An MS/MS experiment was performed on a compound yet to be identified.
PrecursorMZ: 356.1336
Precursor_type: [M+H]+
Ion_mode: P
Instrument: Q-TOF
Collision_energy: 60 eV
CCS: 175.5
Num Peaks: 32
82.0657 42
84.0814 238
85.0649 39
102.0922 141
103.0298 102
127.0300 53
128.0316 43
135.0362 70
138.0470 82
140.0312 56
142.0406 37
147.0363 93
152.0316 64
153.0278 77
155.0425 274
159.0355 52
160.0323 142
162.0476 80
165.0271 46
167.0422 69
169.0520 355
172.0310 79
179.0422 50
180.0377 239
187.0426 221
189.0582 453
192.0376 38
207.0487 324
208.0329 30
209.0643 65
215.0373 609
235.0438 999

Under [M+H]+, neutral M equals 356.1336 - 1.0073 = 355.1263 Da.
Accurate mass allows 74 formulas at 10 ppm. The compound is C15H16F3N5O2 (+2.0 ppm, 9 rings plus double bonds).
Peak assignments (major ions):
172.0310 C9H3FN3+, loss of C6H14F2N2O2
102.0922 C5H12NO+, loss of C10H5F3N4O
85.0649 C5H9O+, loss of C10H8F3N5O
84.0814 C5H10N+, loss of C10H7F3N4O2
82.0657 C5H8N+, loss of C10H9F3N4O2
Observed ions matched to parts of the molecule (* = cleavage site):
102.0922 *N1CCCC1CO
85.0649 *CCCC(*)CO
84.0814 *CC1CCCN1*
82.0657 *CC1CCCN1*
We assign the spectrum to (2S)-2-(hydroxymethyl)-N-{1-[3-(trifluoromethyl)pyridin-2-yl]-1H-pyrazol-3-yl}pyrrolidine-1-carboxamide, formula C15H16F3N5O2, SMILES O=C(Nc1ccn(-c2ncccc2C(F)(F)F)n1)N1CCCC1CO.
Similar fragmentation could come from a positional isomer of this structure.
